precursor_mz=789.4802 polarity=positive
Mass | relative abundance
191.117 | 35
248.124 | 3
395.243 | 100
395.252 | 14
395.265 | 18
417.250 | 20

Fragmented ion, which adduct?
[2M+H]+
Neutral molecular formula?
C23H30N4O2
Major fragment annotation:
395.243 C23H31N4O2+, 191.117 C11H15N2O+
Putative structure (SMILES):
CC(C)Cn1ncc(C(=O)N2CCCN(C(=O)c3ccccc3)CC2)c1C1CC1
Instrument:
Bruker timsTOF Pro 2
Which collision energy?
20/40/60 eV combined
Collision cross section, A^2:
271.9
